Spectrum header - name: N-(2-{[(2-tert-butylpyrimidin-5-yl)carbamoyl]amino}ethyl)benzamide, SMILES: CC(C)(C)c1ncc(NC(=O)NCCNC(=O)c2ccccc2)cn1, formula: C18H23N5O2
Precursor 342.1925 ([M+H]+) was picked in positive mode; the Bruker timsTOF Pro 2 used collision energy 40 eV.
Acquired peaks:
105.035 | 18
137.072 | 2
148.077 | 24
152.119 | 6
162.067 | 2
163.075 | 11
178.098 | 100
CCS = 191.2
